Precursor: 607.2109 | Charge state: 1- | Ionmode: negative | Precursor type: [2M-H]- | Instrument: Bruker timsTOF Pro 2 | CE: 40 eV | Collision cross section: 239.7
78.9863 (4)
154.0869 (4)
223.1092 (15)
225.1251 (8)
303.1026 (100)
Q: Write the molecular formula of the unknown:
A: C12H20N2O5S
Q: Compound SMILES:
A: CN(CC(=O)N1CC2CCCC2(C(=O)O)C1)S(C)(=O)=O
Q: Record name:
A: (3aS,6aR)-2-[2-(N-methylmethanesulfonamido)acetyl]-octahydrocyclopenta[c]pyrrole-3a-carboxylic acid
